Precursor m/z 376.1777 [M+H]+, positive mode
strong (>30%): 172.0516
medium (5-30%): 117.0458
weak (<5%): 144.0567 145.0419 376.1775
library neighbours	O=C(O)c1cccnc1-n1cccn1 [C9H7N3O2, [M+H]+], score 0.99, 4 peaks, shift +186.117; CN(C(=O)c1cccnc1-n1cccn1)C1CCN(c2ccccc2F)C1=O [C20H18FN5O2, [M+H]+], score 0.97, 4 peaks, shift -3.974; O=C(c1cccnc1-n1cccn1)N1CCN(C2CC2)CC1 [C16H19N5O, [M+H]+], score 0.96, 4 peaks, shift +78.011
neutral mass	375.1695
formula	C21H21N5O2
rdbe	14
smiles	CN(C(=O)c1cccnc1-n1cccn1)C1CCCN(c2ccccc2)C1=O
instrument	Bruker timsTOF Pro 2
collision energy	20/40/60 eV combined
ccs	183.5
